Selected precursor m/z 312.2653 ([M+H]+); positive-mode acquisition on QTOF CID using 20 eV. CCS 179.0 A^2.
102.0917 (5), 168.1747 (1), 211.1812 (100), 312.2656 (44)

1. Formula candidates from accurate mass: C17H33N3O2 (+2.4 ppm), C10H30FN9O (+7.4 ppm), C12H31F2N7 (-9.2 ppm)
2. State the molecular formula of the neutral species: C17H33N3O2
3. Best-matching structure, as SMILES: CC(C)CCN1CCC(CNC(=O)N2CCCC2CO)CC1
